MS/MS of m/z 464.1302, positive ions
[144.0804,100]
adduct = [M+H]+
neutral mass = 463.1236
candidate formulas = C21H25N3O5S2 (-1.4 ppm), C10H23Cl2F4N9O3 (-1.7 ppm), C15H31Cl2N5O3S2 (-3.5 ppm), C12H25F4N3O9S (-4.0 ppm); 153 CHNOPSFCl formulas within 5 ppm
formula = C21H25N3O5S2
fragments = 144.0804 C10H10N+
smiles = C(Cc1c[nH]c2ccccc12)NS(=O)(=O)c1cc(N2CCCCS2(=O)=O)ccc1OC
instrument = Orbitrap ID-X
collision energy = NCE 30
